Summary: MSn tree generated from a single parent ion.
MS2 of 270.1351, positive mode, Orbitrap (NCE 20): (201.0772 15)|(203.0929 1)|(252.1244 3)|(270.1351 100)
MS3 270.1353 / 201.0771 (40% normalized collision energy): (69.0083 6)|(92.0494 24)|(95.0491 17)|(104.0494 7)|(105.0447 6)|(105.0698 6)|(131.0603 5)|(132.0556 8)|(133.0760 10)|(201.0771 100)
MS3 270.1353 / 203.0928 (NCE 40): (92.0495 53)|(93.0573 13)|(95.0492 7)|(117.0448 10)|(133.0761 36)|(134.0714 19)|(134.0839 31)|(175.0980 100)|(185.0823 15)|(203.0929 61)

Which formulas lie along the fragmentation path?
C14H16N5O+, minus C4H7N gives C10H9N4O+
C14H16N5O+, minus C4H5N gives C10H11N4O+
1. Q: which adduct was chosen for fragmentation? [M+H]+
2. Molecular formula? C14H15N5O
3. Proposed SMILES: Cc1nc(NC(=O)C(C)(C)C#N)nn1-c1ccccc1
